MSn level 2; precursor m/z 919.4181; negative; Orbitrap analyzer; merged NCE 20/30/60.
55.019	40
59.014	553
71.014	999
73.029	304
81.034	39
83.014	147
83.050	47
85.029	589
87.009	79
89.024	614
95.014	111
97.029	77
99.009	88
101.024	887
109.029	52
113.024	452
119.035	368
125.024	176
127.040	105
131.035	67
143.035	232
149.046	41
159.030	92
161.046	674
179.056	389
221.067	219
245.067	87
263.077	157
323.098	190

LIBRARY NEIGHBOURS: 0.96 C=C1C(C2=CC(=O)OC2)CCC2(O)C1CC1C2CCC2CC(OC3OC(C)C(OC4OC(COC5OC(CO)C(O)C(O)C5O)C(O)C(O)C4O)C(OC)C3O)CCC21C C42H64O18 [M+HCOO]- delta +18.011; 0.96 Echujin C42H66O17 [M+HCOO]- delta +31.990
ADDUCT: [M+HCOO]-
FORMULA: C42H66O19
FRAGMENTS: 161.046 C6H9O5-; 101.024 C4H5O3-; 71.014 C3H3O2-
RDBE: 10
SMILES: COC1C(O)C(OC2CCC3(C)C(CCC4C3CCC35COC6(COC(=O)C6)C3CCC45O)C2)OC(C)C1OC1OC(CO)C(OC2OC(CO)C(O)C(O)C2O)C(O)C1O
